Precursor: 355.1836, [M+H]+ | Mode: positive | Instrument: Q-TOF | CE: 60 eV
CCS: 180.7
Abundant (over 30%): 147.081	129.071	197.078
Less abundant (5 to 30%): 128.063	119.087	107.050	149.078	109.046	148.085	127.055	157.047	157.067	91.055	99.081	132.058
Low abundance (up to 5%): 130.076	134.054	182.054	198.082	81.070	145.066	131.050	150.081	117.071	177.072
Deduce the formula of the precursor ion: C18H25F2N2O3+
From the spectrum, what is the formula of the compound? C18H24F2N2O3
Report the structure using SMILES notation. O=C(NCC1CCOCC1)NC1CCCc2cc(OC(F)F)ccc21
